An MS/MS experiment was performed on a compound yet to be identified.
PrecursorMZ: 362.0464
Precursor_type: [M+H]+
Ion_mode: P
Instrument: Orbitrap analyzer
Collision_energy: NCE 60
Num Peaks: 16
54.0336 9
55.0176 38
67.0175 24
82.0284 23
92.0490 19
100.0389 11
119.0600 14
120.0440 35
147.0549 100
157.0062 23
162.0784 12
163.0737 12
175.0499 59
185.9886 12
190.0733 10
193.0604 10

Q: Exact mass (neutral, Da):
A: 361.0402
Q: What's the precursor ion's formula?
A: C12H16N3O6S2+
Q: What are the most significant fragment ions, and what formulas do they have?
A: 185.9886 C3H8NO4S2+, 175.0499 C9H7N2O2+, 157.0062 C5H5N2O2S+, 147.0549 C8H7N2O+, 119.0600 C7H7N2+, 82.0284 C4H4NO+, 67.0175 C4H3O+, 55.0176 C3H3O+
Q: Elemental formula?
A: C12H15N3O6S2
Q: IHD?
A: 7
Q: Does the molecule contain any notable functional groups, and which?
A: imide; sulfone; sulfonamide; pyridine
Q: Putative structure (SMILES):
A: CS(=O)(=O)CCNS(=O)(=O)c1ccc(N2C(=O)CCC2=O)nc1
